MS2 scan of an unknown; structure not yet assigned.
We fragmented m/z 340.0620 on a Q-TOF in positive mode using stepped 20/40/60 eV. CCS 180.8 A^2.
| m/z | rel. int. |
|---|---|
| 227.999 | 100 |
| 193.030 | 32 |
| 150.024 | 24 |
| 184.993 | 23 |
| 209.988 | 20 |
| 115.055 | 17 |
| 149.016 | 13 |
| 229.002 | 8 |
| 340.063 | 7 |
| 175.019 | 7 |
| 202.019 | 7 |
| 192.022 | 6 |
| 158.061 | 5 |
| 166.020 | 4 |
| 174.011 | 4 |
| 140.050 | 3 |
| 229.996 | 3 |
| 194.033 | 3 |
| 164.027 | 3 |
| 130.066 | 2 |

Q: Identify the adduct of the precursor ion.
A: [M+H]+
Q: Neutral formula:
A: C15H15Cl2N3O2
Q: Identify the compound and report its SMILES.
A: Cc1noc(C)c1NC(=O)N1CCc2c(ccc(Cl)c2Cl)C1
Q: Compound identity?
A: 5,6-dichloro-N-(3,5-dimethyl-1,2-oxazol-4-yl)-1,2,3,4-tetrahydroisoquinoline-2-carboxamide
